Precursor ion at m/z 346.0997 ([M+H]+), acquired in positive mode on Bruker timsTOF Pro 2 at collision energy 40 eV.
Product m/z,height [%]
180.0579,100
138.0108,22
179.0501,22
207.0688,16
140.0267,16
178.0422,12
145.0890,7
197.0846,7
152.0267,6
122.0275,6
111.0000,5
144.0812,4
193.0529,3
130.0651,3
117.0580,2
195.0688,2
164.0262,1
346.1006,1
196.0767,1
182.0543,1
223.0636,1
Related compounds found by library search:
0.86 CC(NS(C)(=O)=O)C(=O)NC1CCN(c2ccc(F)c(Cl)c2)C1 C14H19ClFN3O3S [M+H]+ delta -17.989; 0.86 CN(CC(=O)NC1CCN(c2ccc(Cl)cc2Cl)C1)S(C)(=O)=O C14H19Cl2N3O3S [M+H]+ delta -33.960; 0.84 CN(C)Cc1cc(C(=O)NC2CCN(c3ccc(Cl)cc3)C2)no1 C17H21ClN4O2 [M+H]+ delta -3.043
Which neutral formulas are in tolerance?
C14H20ClN3O3S (+3.0 ppm), C20H12FN3O2 (+3.1 ppm), C10H24N3O4PS2 (-6.3 ppm); 87 CHNOPSFCl formulas within 10 ppm
What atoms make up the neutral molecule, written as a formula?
C14H20ClN3O3S
Annotate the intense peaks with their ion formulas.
207.0688 C11H12ClN2+; 180.0579 C10H11ClN+; 178.0422 C10H9ClN+; 140.0267 C7H7ClN+; 138.0108 C7H5ClN+
What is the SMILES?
CCS(=O)(=O)NCC(=O)NC1CCN(c2cccc(Cl)c2)C1
